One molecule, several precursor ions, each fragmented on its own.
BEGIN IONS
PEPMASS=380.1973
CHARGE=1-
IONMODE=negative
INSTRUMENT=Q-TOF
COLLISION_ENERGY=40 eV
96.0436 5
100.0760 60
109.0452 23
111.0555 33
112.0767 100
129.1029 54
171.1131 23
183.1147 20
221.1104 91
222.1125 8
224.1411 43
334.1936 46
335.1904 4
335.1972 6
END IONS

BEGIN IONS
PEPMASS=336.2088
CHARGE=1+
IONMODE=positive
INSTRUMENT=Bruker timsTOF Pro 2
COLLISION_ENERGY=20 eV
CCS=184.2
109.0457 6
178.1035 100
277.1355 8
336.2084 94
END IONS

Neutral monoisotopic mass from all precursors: 335.1991 from 380.1973 as [M+HCOO]-, 335.2015 from 336.2088 as [M+H]+.
1. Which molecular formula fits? C18H26FN3O2
2. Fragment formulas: from the [M+HCOO]- precursor, 334.1936 C18H25FN3O2-; 221.1104 C12H14FN2O-; 129.1029 C6H13N2O-; 112.0767 C6H10NO-; 100.0760 C5H10NO-
3. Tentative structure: CC(C)NC(=O)CCNC(=O)C1CCCN1Cc1ccc(F)cc1
